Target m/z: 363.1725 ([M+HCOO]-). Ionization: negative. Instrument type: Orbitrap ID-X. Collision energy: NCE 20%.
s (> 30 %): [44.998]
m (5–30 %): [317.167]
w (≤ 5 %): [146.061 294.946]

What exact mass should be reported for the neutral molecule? 318.1744. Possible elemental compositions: C18H23FN2O2 (-0.2 ppm), C8H21F3N8O2 (+1.1 ppm), C10H25ClF2N6O (-1.1 ppm), C13H26F4N2S (-3.1 ppm), C15H24F2N2O3 (-3.8 ppm); 14 CHNOPSFCl formulas within 5 ppm. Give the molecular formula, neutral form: C18H23FN2O2. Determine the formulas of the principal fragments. 317.167 C18H22FN2O2-; 146.061 C9H8NO-. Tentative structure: Cc1cccc(F)c1CNC(=O)C1CC(=O)N(C2CCCC2)C1.
